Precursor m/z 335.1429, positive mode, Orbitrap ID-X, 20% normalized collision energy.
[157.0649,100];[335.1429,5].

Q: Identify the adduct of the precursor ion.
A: [M+H]+
Q: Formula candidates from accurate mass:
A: C13H25ClF2O5 (-0.7 ppm), C8H24FN6O3PS (+1.2 ppm), C17H22N2O3S (+1.5 ppm), C15H24FO5P (+3.2 ppm); 32 CHNOPSFCl formulas within 5 ppm
Q: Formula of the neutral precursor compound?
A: C17H22N2O3S
Q: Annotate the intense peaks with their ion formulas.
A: 157.0649 C11H9O+
Q: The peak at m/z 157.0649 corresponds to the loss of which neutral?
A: C6H14N2O2S
Q: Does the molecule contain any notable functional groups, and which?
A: amide, sulfonamide, benzene ring, piperidine
Q: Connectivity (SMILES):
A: CNS(=O)(=O)C1CCN(C(=O)c2ccc3c(c2)CCC=C3)CC1
